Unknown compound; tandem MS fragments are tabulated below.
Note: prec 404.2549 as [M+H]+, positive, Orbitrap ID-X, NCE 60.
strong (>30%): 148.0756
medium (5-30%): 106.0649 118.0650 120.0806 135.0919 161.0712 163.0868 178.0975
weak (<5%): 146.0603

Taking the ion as [M+H]+, the neutral mass is 404.2549 - 1.0073 = 403.2476 Da.
24 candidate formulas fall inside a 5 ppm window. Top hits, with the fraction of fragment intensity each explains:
C15H33N9O2S -0.4 ppm, 95%
C22H33N3O4 +1.3 ppm, 100%
C20H30FN7O -4.9 ppm, 100%
Tie-break: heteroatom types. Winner C22H33N3O4 (+1.3 ppm, RDBE 8); runner-up C20H30FN7O needs more element kinds.
Breaking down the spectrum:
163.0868 C9H11N2O+, loss of C13H23NO3
161.0712 C9H9N2O+, loss of C13H25NO3
148.0756 C9H10NO+, loss of C13H24N2O3
135.0919 C8H11N2+, loss of C14H23NO4
120.0806 C8H10N+, loss of C14H24N2O4
118.0650 C8H8N+, loss of C14H26N2O4
106.0649 C7H8N+, loss of C15H26N2O4
Annotated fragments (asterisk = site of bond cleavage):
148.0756 *Cc1ccc(CCC(*)=O)nc1
135.0919 *CCc1ccc(CN*)cn1
120.0806 *CCc1ccc(C*)cn1
118.0650 *CCc1ccc(C*)cn1
Assigned: HDAC-IN-3 / C22H33N3O4 / O=C(CCc1ccc(CNC(C(=O)OC2CCCC2)C2CCCCC2)cn1)NO
